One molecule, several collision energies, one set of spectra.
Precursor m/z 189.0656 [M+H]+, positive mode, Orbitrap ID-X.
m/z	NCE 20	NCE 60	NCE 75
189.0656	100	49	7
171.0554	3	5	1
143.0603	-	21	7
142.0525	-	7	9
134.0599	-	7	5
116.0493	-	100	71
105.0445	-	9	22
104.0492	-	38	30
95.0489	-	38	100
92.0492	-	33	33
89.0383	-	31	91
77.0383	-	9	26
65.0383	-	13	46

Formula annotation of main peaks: 143.0603 C9H7N2+; 77.0383 C6H5+. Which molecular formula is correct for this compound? C10H8N2O2. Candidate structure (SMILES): O=C(O)c1cn(-c2ccccc2)cn1.
